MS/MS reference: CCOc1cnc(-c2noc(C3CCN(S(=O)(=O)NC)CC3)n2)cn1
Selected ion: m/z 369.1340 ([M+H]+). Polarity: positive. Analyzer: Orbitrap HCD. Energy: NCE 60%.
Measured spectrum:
{[55.0540, 23](C4H7+) [56.0492, 18](C3H6N+) [80.0491, 6](C5H6N+) [82.0647, 53](C5H8N+) [83.0488, 5] [84.0804, 100](C5H10N+) [93.9953, 5](CH4NO2S+) [94.0647, 5] [110.0596, 5] [112.0753, 11] [123.0219, 8](C2H7N2O2S+) [137.0455, 11](C5H5N4O+)}
